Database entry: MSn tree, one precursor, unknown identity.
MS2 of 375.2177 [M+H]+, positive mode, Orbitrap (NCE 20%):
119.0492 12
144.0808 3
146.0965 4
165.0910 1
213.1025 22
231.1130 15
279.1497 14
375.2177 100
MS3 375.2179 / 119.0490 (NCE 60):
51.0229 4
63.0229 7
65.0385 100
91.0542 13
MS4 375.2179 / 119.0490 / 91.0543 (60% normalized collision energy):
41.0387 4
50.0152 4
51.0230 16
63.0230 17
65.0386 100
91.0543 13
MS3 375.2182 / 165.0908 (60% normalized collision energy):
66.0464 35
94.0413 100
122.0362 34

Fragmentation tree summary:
C23H27N4O+, minus C15H20N4 gives C8H7O+, minus CO gives C7H7+
Formula: C23H26N4O. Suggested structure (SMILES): Cc1cc(C)n(Cc2cccc(C(=O)N3CC(N)C(c4ccccc4)C3)c2)n1.
